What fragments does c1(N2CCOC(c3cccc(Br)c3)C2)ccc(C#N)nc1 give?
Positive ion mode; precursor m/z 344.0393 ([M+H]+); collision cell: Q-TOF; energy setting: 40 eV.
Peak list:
344.040 44 C16H15BrN3O+
194.084 28
193.076 27
182.982 22 C8H8Br+
182.945 33 C7H4BrO+
180.966 22 C8H6Br+
146.072 100 C8H8N3+
133.066 25 C9H9O+
132.056 72 C7H6N3+
119.061 39 C7H7N2+
105.045 27 C6H5N2+
104.063 30 C8H8+
